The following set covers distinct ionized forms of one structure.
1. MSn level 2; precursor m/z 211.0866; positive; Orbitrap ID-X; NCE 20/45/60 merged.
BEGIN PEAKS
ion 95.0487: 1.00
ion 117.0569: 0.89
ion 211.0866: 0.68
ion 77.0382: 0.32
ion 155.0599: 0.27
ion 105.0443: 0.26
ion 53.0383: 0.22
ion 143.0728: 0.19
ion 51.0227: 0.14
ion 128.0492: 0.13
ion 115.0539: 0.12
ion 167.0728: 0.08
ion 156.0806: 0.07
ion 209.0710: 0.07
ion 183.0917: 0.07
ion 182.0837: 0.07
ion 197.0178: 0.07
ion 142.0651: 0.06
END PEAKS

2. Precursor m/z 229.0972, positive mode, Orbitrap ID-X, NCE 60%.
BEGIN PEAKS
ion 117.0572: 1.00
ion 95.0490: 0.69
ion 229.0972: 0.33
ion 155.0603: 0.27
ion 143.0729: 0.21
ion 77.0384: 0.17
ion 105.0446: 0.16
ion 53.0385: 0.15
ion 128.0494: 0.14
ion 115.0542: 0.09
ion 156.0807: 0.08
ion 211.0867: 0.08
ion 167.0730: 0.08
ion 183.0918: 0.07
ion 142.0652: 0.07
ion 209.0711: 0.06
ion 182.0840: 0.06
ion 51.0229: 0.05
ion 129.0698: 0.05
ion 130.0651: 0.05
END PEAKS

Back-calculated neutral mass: 228.0899 from 211.0866 as [M+H-H2O]+; 228.0899 from 229.0972 as [M+H]+.
- From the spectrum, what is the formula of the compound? C13H12N2O2
- Fragment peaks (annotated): from the [M+H]+ precursor, 211.0867 C13H11N2O+; 167.0730 C12H9N+; 155.0603 C10H7N2+; 105.0446 C6H5N2+; 77.0384 C6H5+
- Resolved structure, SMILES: O=C(O)c1nn(-c2ccccc2)c2c1CCC2
